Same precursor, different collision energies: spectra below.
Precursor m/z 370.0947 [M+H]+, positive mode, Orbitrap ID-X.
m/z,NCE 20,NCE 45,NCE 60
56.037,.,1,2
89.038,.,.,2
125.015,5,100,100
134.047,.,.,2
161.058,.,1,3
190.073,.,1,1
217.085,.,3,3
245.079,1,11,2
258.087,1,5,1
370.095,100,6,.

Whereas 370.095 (C19H17ClN3O3+) is the most intense fragment under gentle conditions, 125.015 (C7H6Cl+) prevails under harsh ones.
Q: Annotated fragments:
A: 245.079 C12H11N3O3+, 125.015 C7H6Cl+
Q: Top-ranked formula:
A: C19H16ClN3O3
Q: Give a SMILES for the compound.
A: O=c1c(NCc2ccccc2Cl)nccn1-c1ccc2c(c1)OCCO2
